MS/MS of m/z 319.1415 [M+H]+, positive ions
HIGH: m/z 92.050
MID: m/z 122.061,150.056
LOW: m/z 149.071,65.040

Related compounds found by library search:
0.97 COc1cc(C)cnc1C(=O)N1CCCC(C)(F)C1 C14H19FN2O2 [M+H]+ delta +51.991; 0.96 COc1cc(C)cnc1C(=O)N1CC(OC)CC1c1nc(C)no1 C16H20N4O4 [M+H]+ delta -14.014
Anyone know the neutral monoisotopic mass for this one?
318.1328
Which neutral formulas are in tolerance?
C13H23FN4S2 (-1.9 ppm), C15H18N4O4 (+4.5 ppm), C12H24F2O5S (+9.3 ppm); 46 CHNOPSFCl formulas within 10 ppm
What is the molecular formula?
C15H18N4O4
Which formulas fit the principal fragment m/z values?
150.056 C8H8NO2+, 122.061 C7H8NO+, 92.050 C6H6N+
Structure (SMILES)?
COc1cc(C)cnc1C(=O)NC1COCC1Oc1cn[nH]c1
Which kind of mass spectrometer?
Bruker timsTOF Pro 2
Energy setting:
40 eV
